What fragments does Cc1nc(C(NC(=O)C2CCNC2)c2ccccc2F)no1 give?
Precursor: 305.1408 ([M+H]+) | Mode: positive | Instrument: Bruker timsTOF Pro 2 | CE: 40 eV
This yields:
70.0656|12; 95.0294|3; 98.0603|43;
120.0373|7; 122.0406|26; 124.0563|19;
149.0515|83; 166.0785|2; 176.0385|4;
191.0625|100; 221.1098|3
Collision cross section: 175.7
